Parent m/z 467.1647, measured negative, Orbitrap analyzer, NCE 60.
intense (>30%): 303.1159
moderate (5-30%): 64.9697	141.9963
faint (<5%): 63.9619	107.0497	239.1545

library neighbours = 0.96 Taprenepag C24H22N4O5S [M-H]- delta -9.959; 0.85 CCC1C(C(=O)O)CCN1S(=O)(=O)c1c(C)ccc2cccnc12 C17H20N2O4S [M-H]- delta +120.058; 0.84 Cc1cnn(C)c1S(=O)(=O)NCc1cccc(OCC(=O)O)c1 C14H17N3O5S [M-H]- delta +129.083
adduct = [M-H]-
candidate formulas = C25H28N2O5S (+0.2 ppm), C17H36Cl2F2N4S2 (-1.4 ppm), C14H31ClF2N6O5S (-2.9 ppm), C26H29FN2OS2 (+3.1 ppm), C16H27F2N6O6P (+4.7 ppm); 146 CHNOPSFCl formulas within 5 ppm
formula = C25H28N2O5S
smiles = CC(C)(C)c1ccc(CN(Cc2cccc(OCC(=O)O)c2)S(=O)(=O)c2cccnc2)cc1
name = Evatanepag
